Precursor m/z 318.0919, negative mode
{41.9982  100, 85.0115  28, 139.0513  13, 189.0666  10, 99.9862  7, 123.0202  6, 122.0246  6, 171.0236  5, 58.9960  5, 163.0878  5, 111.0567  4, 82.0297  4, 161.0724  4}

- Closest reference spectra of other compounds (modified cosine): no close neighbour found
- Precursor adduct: [M-H]-
- Empirical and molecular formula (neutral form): C15H17N3O3S
- Deduce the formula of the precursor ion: C15H16N3O3S-
- Major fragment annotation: 139.0513 C6H7N2O2-, 85.0115 C4H5S-, 41.9982 CNO-
- Identify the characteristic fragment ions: 41.9982 = cyanate
- Proposed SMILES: O=C(CN1C(=O)NC2(CCSC2)C1=O)NCc1ccccc1
- Instrument: Orbitrap ID-X
- CE: NCE 60%
